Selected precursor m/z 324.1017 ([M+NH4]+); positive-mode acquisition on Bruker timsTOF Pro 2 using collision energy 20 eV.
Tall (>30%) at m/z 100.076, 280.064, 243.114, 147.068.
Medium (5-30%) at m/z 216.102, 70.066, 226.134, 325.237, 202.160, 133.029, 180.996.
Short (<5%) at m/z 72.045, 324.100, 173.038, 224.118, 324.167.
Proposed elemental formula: C14H14N2O4S
Moieties: nitrile; sulfonamide; benzene ring; furan
Inferred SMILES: CN(C1(C#N)CCOC1)S(=O)(=O)c1cc2ccccc2o1
